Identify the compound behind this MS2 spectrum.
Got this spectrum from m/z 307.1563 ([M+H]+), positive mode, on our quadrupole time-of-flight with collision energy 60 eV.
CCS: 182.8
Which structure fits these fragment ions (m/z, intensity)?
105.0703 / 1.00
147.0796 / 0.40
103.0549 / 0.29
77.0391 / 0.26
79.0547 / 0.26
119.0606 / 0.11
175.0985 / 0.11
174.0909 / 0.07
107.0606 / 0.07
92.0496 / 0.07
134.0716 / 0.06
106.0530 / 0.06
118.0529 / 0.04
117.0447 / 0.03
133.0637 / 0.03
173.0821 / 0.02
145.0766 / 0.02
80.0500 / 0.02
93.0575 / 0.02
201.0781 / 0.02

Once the [M+H]+ adduct is accounted for, M = 307.1563 - 1.0073 = 306.1490 Da.
Of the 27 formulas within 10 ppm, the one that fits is C18H18N4O (+3.1 ppm, RDBE 12).
Fragment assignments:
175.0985 C9H11N4+, loss of C9H8O
105.0703 C8H9+, loss of C10H10N4O
103.0549 C8H7+, loss of C10H12N4O
92.0496 C6H6N+, loss of C12H13N3O
79.0547 C6H7+, loss of C12H12N4O
77.0391 C6H5+, loss of C12H14N4O; phenyl
Pieces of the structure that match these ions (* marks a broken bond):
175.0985 *Nc1cccc(-c2n[nH]c(C)n2)c1
105.0703 *C(C)c1ccccc1
103.0549 *C(C)c1ccccc1
92.0496 *Nc1cccc(*)c1
Compound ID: (2R)-N-[3-(5-methyl-1H-1,2,4-triazol-3-yl)phenyl]-2-phenylpropanamide; molecular formula C18H18N4O; SMILES Cc1nc(-c2cccc(NC(=O)C(C)c3ccccc3)c2)n[nH]1
